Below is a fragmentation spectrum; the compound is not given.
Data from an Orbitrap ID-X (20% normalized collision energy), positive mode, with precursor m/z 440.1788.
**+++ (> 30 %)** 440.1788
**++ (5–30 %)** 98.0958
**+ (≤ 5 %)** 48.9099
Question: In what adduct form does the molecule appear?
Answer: [M+H]+
Question: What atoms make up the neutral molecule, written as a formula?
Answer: C21H24F3N3O4
Question: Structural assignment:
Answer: c1cc(OC(F)(F)F)ccc1NC(=O)Cn1cc(OC)c(=O)cc1CN1CCCCC1
